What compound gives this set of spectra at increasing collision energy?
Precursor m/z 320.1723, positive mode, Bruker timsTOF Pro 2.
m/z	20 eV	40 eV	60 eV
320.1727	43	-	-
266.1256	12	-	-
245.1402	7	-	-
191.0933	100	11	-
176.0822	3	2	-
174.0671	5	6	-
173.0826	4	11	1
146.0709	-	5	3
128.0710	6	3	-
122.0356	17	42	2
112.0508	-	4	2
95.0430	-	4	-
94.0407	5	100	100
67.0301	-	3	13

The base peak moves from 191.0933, C9H11N4O+, at the lowest energy to 94.0407, C4H4N3+, at the highest.
Ion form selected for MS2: [M+H]+. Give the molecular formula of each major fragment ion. 266.1256 C11H16N5O3+; 191.0933 C9H11N4O+; 173.0826 C9H9N4+; 122.0356 C5H4N3O+; 94.0407 C4H4N3+. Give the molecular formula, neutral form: C15H21N5O3. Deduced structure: c1(C(=O)NC2CC(N(CC(=O)O)CC3CC3)C2)nccnc1N. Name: 2-{[3-(3-aminopyrazine-2-amido)cyclobutyl](cyclopropylmethyl)amino}acetic acid.
